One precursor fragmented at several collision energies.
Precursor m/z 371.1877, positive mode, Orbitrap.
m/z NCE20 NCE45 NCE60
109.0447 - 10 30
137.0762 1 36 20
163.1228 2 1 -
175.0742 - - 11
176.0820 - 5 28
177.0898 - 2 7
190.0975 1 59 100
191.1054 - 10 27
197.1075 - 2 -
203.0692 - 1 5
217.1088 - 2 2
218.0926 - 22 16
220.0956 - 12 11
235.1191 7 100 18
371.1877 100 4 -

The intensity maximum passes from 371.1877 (C20H24FN4O2+) at low energy to 190.0975 (C10H12N3O+) at high energy.
Precursor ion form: [M+H]+. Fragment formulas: 235.1191 C11H15N4O2+; 220.0956 C10H12N4O2+; 218.0926 C11H12N3O2+; 191.1054 C10H13N3O+; 190.0975 C10H12N3O+; 176.0820 C9H10N3O+; 137.0762 C9H10F+; 109.0447 C7H6F+. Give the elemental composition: C20H23FN4O2. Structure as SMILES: Cc1nc2c(c(C)c1CC(=O)NC(C)(C)c1ccc(F)cc1)c(=O)[nH]n2C.
